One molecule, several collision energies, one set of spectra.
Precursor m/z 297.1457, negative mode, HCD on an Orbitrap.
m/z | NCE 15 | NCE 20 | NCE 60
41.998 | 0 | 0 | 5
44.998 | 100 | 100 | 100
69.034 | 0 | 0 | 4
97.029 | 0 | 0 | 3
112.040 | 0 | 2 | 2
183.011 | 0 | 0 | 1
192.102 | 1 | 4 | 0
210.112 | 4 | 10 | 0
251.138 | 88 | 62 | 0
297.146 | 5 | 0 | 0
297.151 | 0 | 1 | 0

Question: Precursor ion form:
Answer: [M+HCOO]-
Question: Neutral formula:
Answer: C13H20N2O3
Question: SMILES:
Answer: C(=O)(Cc1c(C)noc1C)NC1(CO)CCCC1
